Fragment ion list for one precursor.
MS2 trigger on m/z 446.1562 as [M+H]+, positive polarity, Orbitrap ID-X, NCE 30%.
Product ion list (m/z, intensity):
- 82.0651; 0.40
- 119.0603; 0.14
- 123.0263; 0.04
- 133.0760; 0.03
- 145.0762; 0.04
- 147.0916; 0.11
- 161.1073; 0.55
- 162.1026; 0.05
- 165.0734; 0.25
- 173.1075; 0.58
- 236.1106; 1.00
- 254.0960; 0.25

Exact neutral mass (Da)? 445.1494
What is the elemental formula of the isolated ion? C22H28N3O3S2+
Fragment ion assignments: 254.0960 C11H16N3O2S+, 236.1106 C13H18NOS+, 173.1075 C11H13N2+, 165.0734 C10H13S+, 161.1073 C10H13N2+
Annotation, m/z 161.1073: C10H13N2+
Going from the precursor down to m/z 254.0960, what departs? C11H12OS
What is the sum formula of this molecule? C22H27N3O3S2
Number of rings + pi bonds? 11
What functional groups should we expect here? amide; aniline nitrogen; sulfonamide; thioether; benzene ring
Structure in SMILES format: CC(C)Sc1ccc(CC(=O)NCCN2c3ccccc3N(C3CC3)S2(=O)=O)cc1
